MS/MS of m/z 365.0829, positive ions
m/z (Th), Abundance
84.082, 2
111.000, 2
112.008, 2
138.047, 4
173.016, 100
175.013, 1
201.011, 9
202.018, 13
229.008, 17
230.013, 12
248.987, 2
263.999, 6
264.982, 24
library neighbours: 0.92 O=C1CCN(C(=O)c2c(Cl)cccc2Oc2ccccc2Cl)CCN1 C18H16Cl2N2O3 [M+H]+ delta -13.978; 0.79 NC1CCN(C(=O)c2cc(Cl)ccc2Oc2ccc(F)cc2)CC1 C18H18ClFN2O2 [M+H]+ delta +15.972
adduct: [M+H]+
neutral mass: 364.0745
candidate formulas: C9H16F3N4O6P (-0.9 ppm), C18H18Cl2N2O2 (+3.0 ppm), C11H25O7PS2 (-6.3 ppm), C12H16F4O8 (-6.9 ppm); 151 CHNOPSFCl formulas within 10 ppm
formula: C18H18Cl2N2O2
precursor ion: C18H19Cl2N2O2+
smiles: NCC(NC(=O)c1c(Cl)cccc1Oc1ccccc1Cl)C1CC1
instrument: Bruker timsTOF Pro 2
collision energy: 60 eV
